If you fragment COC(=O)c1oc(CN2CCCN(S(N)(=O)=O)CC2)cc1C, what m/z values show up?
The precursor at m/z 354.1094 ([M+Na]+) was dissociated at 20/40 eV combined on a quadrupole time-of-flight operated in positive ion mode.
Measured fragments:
(155.0657 : 52)
(198.1061 : 134)
(275.1369 : 999) C13H20N2NaO3+
(354.1083 : 550) C13H21N3NaO5S+
CCS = 173.9
